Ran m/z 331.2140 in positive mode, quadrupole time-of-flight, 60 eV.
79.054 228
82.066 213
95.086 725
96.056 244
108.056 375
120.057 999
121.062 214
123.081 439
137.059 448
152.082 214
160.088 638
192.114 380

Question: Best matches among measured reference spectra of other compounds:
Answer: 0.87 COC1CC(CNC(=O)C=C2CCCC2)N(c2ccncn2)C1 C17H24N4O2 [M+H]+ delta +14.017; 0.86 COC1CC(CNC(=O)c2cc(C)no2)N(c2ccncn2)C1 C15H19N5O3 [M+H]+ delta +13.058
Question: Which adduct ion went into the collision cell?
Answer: [M+H]+
Question: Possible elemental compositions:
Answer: C11H26N10S (+1.4 ppm), C16H31N2O3P (-1.5 ppm), C18H26N4O2 (+3.5 ppm), C15H30N4O2S (-6.7 ppm), C13H24F2N8 (-7.5 ppm); 19 CHNOPSFCl formulas within 10 ppm
Question: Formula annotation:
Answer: C18H26N4O2
Question: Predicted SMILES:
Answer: COC1CC(CNC(=O)C=C2CCCCC2)N(c2ccncn2)C1
